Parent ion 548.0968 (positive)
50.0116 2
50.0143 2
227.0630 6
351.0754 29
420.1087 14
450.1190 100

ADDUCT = [M+H]+
FORMULA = C23H20F2N5O5PS
CLASS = Benzenoids > Benzene and substituted derivatives > Phenylpropanes
SMILES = CC(c1nc(-c2ccc(C#N)cc2)cs1)C(Cn1cncn1)(OCOP(=O)(O)O)c1ccc(F)cc1F
NAME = Fosravuconazole
INSTRUMENT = Orbitrap ID-X
COLLISION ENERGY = NCE 15%
